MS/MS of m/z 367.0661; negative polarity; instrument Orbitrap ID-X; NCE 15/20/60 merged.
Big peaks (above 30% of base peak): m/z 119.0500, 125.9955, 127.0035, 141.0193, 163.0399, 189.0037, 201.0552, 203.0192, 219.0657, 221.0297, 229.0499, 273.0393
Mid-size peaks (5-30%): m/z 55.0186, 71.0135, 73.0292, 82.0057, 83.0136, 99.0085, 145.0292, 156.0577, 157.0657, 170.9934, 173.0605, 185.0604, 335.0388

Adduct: [M-H]-
Formula: C16H16O10
Smiles: COC(=O)C(O)(CC(=O)O)C(OC(=O)C=Cc1ccc(O)cc1)C(=O)O
